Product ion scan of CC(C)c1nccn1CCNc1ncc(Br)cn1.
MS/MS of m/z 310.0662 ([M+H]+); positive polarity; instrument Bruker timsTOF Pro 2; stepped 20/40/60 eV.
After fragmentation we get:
abundant [over 30%]: 199.982 [C6H7BrN3+]. less abundant [5 to 30%]: 111.092 [C6H11N2+]	157.960	172.971	173.967 [C4H5BrN3+]	310.067 [C12H17BrN5+]. low abundance [up to 5%]: 94.053 [C5H6N2+]	120.056 [C6H6N3+]	121.064 [C6H7N3+]	156.940 [C4H2BrN2+]	158.957 [C4H4BrN2+].
CCS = 161.8
